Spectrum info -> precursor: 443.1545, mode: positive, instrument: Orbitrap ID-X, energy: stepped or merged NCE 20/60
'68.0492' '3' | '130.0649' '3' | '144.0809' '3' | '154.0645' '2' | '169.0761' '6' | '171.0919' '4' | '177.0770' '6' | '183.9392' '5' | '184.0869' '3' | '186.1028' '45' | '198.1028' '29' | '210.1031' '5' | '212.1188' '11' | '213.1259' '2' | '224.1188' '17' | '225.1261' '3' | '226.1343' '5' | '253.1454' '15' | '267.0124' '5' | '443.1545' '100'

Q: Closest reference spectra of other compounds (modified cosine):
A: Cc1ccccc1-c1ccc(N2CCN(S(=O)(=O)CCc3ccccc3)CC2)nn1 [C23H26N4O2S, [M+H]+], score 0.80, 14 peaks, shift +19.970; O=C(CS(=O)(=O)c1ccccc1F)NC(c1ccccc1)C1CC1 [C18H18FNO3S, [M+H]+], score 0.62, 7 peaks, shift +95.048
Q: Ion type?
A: [M+H]+
Q: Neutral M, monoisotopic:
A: 442.1475
Q: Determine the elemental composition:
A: C22H23FN4O3S
Q: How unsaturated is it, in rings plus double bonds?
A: 13
Q: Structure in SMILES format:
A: COc1ccc(F)cc1S(=O)(=O)N1CCN(c2ccc(-c3ccccc3C)nn2)CC1
